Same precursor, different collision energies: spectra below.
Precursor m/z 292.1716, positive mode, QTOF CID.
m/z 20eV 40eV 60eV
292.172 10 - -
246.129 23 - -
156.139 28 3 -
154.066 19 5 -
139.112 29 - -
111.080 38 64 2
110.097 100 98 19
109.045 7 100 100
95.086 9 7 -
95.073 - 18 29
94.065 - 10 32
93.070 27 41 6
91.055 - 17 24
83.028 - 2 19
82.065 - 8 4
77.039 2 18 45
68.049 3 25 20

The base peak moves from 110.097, C7H12N+, at the lowest energy to 109.045, C7H6F+, at the highest.
Q: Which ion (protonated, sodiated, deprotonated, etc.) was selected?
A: [M+H-H2O]+
Q: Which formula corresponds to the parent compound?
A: C17H24FNO3
Q: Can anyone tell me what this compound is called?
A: N-[(3-ethoxy-1-hydroxy-2,2-dimethylcyclobutyl)methyl]-2-(3-fluorophenyl)acetamide
Q: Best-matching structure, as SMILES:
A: CCOC1CC(O)(CNC(=O)Cc2cccc(F)c2)C1(C)C
